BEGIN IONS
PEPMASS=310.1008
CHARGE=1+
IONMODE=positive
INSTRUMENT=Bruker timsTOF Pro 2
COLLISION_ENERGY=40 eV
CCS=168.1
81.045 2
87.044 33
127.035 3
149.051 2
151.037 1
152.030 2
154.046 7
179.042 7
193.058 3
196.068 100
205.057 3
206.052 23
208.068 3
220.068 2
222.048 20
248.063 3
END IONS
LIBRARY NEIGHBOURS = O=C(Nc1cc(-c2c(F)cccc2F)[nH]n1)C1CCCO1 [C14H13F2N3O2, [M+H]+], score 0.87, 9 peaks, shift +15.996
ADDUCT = [M+H]+
NEUTRAL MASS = 309.0925
FORMULA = C14H13F2N3O3
GROUPS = amide; benzene ring; pyrazole; aryl fluoride
SMILES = O=C(Nc1cc(-c2c(F)cccc2F)[nH]n1)C1COCCO1
